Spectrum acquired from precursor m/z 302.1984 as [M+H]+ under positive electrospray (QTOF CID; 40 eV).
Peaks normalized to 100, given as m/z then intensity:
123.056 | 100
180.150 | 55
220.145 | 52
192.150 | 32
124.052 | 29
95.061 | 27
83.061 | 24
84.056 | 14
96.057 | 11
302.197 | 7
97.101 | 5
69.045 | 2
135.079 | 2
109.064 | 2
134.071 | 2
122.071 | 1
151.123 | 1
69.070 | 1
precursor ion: C16H24N5O+
fragments: 220.145 C12H18N3O+; 180.150 C10H18N3+; 123.056 C6H7N2O+
formula: C16H23N5O
rdbe: 8
smiles: Cc1nccn1CC(=O)Nc1cc(C2CCCCCC2)[nH]n1
